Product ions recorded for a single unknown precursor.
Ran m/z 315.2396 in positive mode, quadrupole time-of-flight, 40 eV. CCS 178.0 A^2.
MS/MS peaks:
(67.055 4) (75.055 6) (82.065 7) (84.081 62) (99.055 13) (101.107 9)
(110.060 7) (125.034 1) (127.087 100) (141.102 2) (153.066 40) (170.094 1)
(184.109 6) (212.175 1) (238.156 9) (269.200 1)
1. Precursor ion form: [M+H]+
2. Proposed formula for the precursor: C15H31N4O3+
3. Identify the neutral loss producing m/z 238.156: C3H11NO
4. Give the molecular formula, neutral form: C15H30N4O3
5. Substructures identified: urea, piperidine
6. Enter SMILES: CCCC(CNC(=O)N1CCC(NC(=O)NC)CC1)OCC
